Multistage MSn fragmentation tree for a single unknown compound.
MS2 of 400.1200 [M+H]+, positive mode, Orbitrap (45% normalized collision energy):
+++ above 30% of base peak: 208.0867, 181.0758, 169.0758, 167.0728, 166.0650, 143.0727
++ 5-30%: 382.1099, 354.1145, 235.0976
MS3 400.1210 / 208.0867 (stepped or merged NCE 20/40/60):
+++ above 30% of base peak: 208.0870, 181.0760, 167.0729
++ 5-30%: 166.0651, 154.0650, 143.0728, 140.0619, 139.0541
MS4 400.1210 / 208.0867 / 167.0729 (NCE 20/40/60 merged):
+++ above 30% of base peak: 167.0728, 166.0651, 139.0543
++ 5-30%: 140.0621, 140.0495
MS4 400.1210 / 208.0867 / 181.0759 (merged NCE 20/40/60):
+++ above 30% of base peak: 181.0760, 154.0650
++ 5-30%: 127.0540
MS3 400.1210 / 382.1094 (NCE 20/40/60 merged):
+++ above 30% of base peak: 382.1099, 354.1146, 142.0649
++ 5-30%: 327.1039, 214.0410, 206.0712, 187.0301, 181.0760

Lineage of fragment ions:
C22H15FN5O2+, minus H2O gives C22H13FN5O+
Q: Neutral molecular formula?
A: C22H14FN5O2
Q: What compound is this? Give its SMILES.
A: O=C(O)c1ccc(-c2cnc3ncc(Cc4ccc5ncccc5c4)n3n2)cc1F
